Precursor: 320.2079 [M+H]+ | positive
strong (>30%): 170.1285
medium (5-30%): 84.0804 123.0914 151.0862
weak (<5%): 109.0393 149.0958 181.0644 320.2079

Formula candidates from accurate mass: C16H25N5O2 (-0.6 ppm), C16H33NOS2 (+0.8 ppm), C11H25F4N5O (+3.4 ppm), C15H29NO6 (+3.6 ppm); 6 CHNOPSFCl formulas within 5 ppm. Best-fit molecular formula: C16H25N5O2. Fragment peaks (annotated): 170.1285 C8H16N3O+; 151.0862 C8H11N2O+; 84.0804 C5H10N+. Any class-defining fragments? 84.0804 = tetrahydropyridinium (piperidine type). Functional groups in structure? amide; urea; piperidine; pyrazole. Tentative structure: CC(C)n1ccc(CC(=O)N2CCCC(N3CCNC3=O)C2)n1. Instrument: Orbitrap ID-X. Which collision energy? 30% (normalized).
